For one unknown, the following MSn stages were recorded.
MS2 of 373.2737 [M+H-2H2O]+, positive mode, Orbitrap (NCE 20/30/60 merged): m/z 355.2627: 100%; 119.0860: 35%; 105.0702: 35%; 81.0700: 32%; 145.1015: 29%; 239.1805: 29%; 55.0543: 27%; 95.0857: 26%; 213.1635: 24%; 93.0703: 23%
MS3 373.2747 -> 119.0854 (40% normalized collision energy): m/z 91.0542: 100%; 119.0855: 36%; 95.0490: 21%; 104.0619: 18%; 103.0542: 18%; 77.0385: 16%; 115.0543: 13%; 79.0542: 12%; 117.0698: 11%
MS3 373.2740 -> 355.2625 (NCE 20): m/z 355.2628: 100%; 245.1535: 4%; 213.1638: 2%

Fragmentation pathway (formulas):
C24H37O3+ -(C15H26O3)-> C9H11+
C24H37O3+ -(H2O)-> C24H35O2+
1. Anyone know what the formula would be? C24H40O5
2. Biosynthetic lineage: Terpenoids; Steroids; Cholane steroids
3. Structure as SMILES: C(CC(C)C1CCC2C3C(O)CC4CC(O)CCC4(C)C3CC(O)C12C)C(=O)O
4. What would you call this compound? cholic acid
